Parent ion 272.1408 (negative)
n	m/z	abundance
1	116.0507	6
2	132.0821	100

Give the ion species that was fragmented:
[M-H]-
Formulas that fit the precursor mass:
C8H19N9S (-1.2 ppm), C15H19N3O2 (+1.3 ppm), C10H22F3N3S (-2.1 ppm); 8 CHNOPSFCl formulas within 5 ppm
Provide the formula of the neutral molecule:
C15H19N3O2
Proposed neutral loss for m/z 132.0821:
C6H8N2O2
Candidate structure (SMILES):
Cc1ccccc1C(C(=O)O)N(C)Cc1cnn(C)c1
Instrument:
Orbitrap ID-X
Which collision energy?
NCE 20%
